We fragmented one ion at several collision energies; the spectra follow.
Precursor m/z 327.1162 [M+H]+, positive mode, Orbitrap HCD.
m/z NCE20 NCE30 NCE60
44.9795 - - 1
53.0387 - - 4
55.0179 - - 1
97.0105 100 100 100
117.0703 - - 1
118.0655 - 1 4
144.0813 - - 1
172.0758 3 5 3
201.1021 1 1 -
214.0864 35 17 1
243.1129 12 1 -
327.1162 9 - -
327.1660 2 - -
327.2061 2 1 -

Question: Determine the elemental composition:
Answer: C18H18N2O2S
Question: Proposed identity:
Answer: 3-[3-(4-METHYLPHENYL)-1,2-OXAZOL-4-YL]-N-[(THIOPHEN-2-YL)METHYL]PROPANAMIDE
Question: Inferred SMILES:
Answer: Cc1ccc(-c2nocc2CCC(=O)NCc2cccs2)cc1
